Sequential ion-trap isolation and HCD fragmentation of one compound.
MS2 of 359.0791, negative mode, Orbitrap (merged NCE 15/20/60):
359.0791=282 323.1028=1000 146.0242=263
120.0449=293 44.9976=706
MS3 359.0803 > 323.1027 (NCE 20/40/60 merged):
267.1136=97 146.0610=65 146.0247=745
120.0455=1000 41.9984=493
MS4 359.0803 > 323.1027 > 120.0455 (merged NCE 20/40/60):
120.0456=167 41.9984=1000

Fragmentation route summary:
C18H16ClN2O4- -(ClH)-> C18H15N2O4- -(C11H9NO3)-> C7H6NO-
Adduct: [M+Cl]-
Formula: C18H16N2O4
Smiles: O=C1c2ccccc2C(O)N1CCN1C(=O)c2ccccc2C1O
